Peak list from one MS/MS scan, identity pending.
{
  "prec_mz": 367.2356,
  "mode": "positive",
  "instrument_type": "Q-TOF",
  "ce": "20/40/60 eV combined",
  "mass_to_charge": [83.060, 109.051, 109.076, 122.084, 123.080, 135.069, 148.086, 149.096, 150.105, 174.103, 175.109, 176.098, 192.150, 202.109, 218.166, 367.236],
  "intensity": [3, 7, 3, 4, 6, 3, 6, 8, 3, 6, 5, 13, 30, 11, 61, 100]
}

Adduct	[M+H]+
Neutral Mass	366.2280
Fragments	218.166 C13H20N3+; 202.109 C10H12N5+; 192.150 C11H18N3+; 174.103 C10H12N3+; 149.096 C8H11N3+
Formula	C19H26N8
Rdbe	11
Groups	aniline nitrogen, piperazine, pyrimidine
Smiles	n1c(C)cc(N2CCN(c3cc(C)nc(CCCC)n3)CC2)n2ncnc12
